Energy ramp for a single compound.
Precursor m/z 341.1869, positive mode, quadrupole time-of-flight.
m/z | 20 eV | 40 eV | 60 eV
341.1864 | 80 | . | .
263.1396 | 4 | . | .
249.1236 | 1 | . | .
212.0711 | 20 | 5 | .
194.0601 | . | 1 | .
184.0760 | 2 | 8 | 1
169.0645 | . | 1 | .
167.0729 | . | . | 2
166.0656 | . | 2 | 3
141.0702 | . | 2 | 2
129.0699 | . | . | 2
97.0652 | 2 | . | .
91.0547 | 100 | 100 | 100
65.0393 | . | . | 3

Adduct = [M+H]+
Fragments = 212.0711 C13H10NO2+; 91.0547 C7H7+
Formula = C20H24N2O3
Smiles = CN(CC1CCCOC1)C(=O)c1ccnc(OCc2ccccc2)c1
